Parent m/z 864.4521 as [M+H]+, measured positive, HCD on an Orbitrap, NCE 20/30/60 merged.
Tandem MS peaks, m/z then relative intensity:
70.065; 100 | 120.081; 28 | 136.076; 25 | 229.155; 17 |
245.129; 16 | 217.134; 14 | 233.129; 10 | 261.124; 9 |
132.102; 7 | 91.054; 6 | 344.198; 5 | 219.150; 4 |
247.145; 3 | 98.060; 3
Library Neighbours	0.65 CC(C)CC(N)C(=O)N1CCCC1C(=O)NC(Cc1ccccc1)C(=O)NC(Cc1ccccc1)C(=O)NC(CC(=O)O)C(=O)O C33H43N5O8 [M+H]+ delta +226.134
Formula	C44H61N7O11
Class	Carboxylic acids and derivatives / Amino acids, peptides, and analogues
Smiles	CCC(C)C(NC(=O)C1CCCN1C(=O)C(CCC(=O)O)NC(=O)C(NC(=O)C(Cc1ccccc1)NC(=O)C1CCCN1C(=O)C(N)Cc1ccc(O)cc1)C(C)C)C(=O)O
Name	H-Tyr-Pro-Phe-Val-Glu-Pro-Ile-OH
